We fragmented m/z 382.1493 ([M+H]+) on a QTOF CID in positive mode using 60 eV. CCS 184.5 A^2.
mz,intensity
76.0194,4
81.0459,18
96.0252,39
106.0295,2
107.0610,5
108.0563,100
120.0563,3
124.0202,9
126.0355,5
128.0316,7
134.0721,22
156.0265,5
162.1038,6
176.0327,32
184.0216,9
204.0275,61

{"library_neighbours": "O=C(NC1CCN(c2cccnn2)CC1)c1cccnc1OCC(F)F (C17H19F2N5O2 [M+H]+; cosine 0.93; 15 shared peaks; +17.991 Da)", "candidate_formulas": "C17H18F3N5O2 (+2.0 ppm), C19H27NO3S2 (-3.2 ppm), C11H21ClFN9O3 (-5.2 ppm), C16H20FN5O5 (-7.4 ppm); 100 CHNOPSFCl formulas within 10 ppm", "formula": "C17H18F3N5O2", "fragments": "204.0275 C8H5F3NO2+; 184.0216 C8H4F2NO2+; 176.0327 C7H5F3NO+", "smiles": "c1cnc(OCC(F)(F)F)c(C(=O)NC2CCN(c3cccnn3)CC2)c1"}
